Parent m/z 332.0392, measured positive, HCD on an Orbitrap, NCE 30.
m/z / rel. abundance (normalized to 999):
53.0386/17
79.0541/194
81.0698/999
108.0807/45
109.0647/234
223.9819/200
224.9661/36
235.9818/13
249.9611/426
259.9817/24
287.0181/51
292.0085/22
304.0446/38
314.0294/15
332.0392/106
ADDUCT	[M+H]+
FORMULA	C15H14BrN3O
SMILES	C=C1CC(C)(C(=O)Nc2ccc3cc(Br)cnc3n2)C1
NAME	N-(6-bromo-1,8-naphthyridin-2-yl)-1-methyl-3-methylidenecyclobutane-1-carboxamide
